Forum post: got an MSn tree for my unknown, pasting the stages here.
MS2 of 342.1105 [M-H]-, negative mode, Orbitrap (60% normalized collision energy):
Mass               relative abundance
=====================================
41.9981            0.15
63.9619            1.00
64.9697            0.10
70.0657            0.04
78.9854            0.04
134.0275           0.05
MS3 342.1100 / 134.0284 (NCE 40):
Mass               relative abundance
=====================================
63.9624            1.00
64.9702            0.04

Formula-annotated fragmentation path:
C12H19F3N3O3S-, minus C8H11F3N2O gives C4H8NO2S-
Question: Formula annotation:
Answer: C12H20F3N3O3S
Question: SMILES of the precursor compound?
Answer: O=C(NCC1CCN(CC(F)(F)F)C1)N1CCS(=O)(=O)CC1
